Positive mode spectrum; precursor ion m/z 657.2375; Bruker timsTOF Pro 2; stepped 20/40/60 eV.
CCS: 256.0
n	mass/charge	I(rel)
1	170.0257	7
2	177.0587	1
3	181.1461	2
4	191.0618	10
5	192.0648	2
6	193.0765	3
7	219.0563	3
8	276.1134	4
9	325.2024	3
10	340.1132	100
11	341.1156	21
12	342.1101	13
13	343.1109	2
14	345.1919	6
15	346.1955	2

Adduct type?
[2M+Na]+
Which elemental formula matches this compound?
C13H23N3O2S2
What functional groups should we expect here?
urea; thiazole
Annotated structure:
C(C)(CS(C)=O)NC(=O)NCc1csc(C(C)(C)C)n1
